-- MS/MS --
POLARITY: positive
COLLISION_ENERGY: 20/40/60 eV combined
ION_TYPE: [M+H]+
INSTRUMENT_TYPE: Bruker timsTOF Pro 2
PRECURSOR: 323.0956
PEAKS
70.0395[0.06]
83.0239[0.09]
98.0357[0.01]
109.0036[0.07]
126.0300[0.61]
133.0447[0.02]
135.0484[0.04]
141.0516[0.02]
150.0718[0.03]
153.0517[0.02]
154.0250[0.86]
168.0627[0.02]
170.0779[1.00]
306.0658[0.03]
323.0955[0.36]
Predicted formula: C14H12F2N4O3
Substructures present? amide; benzene ring; pyrimidine; aryl fluoride
Can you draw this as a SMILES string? Fc1ccc(F)c2c1CCN(C(=O)c1[nH]c(=O)[nH]c(=O)c1N)C2
